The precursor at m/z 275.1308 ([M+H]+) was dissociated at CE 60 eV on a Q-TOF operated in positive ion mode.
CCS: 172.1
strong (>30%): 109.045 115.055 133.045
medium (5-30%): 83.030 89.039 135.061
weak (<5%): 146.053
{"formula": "C14H15FN4O", "name": "N-[(1R,2S)-2-(3-fluorophenyl)cyclopropyl]-3-(1H-1,2,3-triazol-1-yl)propanamide", "smiles": "O=C(CCn1ccnn1)NC1CC1c1cccc(F)c1"}
